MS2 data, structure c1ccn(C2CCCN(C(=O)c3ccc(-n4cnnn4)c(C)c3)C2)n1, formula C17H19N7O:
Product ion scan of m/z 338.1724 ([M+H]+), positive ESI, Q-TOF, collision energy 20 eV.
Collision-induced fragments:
strong [over 30%] at m/z 159.056 [C9H7N2O+].
medium [5 to 30%] at m/z 84.081 [C5H10N+] 152.119 [C8H14N3+].
Ion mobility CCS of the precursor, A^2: 186.2
